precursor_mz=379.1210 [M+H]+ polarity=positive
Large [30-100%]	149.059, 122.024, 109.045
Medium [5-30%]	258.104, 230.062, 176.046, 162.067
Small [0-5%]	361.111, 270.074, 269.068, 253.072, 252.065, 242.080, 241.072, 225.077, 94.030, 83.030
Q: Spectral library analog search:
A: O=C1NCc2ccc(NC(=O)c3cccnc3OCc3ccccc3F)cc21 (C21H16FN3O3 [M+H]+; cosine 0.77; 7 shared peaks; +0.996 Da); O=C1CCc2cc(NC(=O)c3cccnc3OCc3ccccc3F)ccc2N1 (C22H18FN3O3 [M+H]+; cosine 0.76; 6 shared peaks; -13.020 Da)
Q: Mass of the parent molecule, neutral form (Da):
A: 378.1128
Q: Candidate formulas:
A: C20H15FN4O3 (+2.4 ppm), C28H14N2 (-5.2 ppm), C10H27N4O5PS2 (-6.1 ppm), C17H19FN4O3S (-6.5 ppm); 143 CHNOPSFCl formulas within 10 ppm
Q: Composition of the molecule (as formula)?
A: C20H15FN4O3
Q: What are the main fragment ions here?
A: 269.068 C13H9N4O3+, 241.072 C12H9N4O2+, 230.062 C13H9FNO2+, 122.024 C6H4NO2+, 109.045 C7H6F+
Q: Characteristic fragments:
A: 109.045 = fluorobenzyl
Q: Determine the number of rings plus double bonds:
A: 15
Q: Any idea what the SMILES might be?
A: c1cc(NC(=O)c2cccnc2OCc2ccccc2F)cc2[nH]c(=O)[nH]c12
Q: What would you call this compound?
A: 2-[(2-fluorophenyl)methoxy]-N-(2-oxo-2,3-dihydro-1H-1,3-benzodiazol-5-yl)pyridine-3-carboxamide
Q: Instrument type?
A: Bruker timsTOF Pro 2
Q: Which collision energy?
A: 40 eV
Q: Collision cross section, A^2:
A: 197.8
